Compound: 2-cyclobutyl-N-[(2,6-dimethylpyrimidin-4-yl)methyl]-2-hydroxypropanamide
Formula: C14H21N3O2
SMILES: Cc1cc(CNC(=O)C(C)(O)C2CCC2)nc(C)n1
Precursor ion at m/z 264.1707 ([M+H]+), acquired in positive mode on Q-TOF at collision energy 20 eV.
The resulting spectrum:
m/z|Relative|Ion
264.1711|100|C14H22N3O2+
138.1027|34|C7H12N3+
148.0872|26|C8H10N3+
164.0823|18|C8H10N3O+
137.0951|16|
246.1607|12|C14H20N3O+
136.0872|12|C7H10N3+
218.1295|9|C12H16N3O+
228.1499|5|C14H18N3+
160.0761|4|
190.1345|2|C11H16N3+
109.0766|2|C6H9N2+
81.0706|2|C6H9+
Collision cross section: 166.8
